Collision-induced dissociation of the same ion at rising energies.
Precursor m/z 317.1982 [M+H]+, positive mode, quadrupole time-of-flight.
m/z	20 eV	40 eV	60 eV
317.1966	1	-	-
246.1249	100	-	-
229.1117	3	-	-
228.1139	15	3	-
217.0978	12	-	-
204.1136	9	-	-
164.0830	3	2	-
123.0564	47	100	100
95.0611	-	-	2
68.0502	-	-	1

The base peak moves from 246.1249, C13H16N3O2+, at the lowest energy to 123.0564, C6H7N2O+, at the highest.
Major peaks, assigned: 246.1249 C13H16N3O2+; 228.1139 C13H14N3O+; 217.0978 C12H13N2O2+; 123.0564 C6H7N2O+. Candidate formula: C17H24N4O2. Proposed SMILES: Cc1ccc(C(CNC(=O)c2nn(C)cc2C)N2CCCC2)o1.
